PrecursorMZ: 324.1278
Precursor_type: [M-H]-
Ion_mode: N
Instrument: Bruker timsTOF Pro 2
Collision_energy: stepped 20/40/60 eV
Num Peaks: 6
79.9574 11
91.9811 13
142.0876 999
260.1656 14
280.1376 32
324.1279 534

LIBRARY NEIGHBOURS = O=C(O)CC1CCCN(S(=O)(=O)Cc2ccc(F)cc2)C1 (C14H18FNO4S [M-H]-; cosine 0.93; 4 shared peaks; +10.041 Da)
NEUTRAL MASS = 325.1348
CANDIDATE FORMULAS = C14H17F2N5O2 (+0.1 ppm), C16H23NO4S (+0.9 ppm), C15H21FN3O2P (-1.4 ppm), C18H25Cl2N (-4.1 ppm), C12H16F5N5 (+7.7 ppm); 37 CHNOPSFCl formulas within 10 ppm
FORMULA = C16H23NO4S
FRAGMENTS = 280.1376 C15H22NO2S-, 142.0876 C7H12NO2-
SMILES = C(C(=O)O)C1CCCN(S(=O)(=O)Cc2ccc(CC)cc2)C1
